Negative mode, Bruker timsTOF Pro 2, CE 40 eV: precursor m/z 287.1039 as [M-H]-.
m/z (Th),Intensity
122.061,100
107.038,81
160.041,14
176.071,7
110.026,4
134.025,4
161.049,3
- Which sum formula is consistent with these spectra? C15H16N2O4
- Identify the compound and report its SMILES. COc1cccc(NC(=O)CCNC(=O)c2ccoc2)c1
